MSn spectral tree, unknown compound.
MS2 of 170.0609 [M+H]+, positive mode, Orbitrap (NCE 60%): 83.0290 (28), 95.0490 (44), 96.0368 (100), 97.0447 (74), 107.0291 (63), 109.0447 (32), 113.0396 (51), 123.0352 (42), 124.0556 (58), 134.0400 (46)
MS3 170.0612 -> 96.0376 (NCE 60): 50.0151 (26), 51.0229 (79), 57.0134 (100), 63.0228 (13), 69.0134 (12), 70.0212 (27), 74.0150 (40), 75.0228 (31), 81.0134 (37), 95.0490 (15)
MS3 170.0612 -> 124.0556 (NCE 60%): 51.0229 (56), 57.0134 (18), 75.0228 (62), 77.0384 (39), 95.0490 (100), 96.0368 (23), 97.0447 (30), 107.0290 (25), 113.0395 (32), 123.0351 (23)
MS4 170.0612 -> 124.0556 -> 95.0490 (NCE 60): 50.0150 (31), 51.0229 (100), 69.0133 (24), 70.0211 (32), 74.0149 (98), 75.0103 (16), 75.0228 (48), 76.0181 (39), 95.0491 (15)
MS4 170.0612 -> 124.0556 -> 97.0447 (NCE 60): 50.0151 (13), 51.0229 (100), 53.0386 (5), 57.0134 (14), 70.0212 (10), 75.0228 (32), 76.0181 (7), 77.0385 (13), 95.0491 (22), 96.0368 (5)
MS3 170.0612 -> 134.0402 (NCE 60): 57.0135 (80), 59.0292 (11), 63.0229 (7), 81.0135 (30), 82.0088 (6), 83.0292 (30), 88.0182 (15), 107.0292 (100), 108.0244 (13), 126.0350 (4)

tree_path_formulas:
C8H9FNO2+ -(C2H4NO2)-> C6H5F+
C8H9FNO2+ -(CH2O2)-> C7H7FN+ -(CHN)-> C6H6F+
C8H9FNO2+ -(H4O2)-> C8H5FN+
{"formula": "C8H8FNO2", "smiles": "CNc1ccc(F)cc1C(=O)O"}
